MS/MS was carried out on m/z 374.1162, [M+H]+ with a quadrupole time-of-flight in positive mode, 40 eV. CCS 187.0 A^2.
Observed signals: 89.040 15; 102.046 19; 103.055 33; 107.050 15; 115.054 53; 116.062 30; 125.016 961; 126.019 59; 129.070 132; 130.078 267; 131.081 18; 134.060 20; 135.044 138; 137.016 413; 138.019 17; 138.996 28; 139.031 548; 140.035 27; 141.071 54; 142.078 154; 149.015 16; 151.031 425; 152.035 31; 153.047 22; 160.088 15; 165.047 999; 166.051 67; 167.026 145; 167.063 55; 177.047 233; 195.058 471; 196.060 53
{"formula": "C20H20ClNO4", "name": "4-({[4-(4-chlorophenyl)oxan-4-yl]formamido}methyl)benzoic acid", "smiles": "O=C(O)c1ccc(CNC(=O)C2(c3ccc(Cl)cc3)CCOCC2)cc1"}
